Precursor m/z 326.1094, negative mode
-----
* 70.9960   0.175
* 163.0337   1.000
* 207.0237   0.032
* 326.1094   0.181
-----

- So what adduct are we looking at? [M-H]-
- Possible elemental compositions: C21H14FN3 (-1.5 ppm), C12H20ClF2N3O3 (+1.7 ppm), C8H13F4N9O (-3.8 ppm), C16H17N5OS (+4.0 ppm); 24 CHNOPSFCl formulas within 5 ppm
- So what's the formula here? C16H17N5OS
- Precursor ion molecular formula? C16H16N5OS-
- Write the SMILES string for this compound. Cc1nc(-n2cccc2)sc1C(=O)NC1CCn2nccc2C1
- Which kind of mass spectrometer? Orbitrap ID-X
- Collision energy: NCE 20
